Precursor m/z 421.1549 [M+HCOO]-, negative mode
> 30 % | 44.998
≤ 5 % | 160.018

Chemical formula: C18H24N4O3S
functional_groups: amide, sulfonamide, benzene ring, piperidine, imidazole
Title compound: 1-[(1-methyl-1H-imidazol-4-yl)sulfonyl]-N-(2-phenylethyl)piperidine-4-carboxamide
Give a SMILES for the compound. C(=O)(NCCc1ccccc1)C1CCN(S(=O)(=O)c2cn(C)cn2)CC1
Instrument: Orbitrap ID-X
Energy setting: NCE 60%
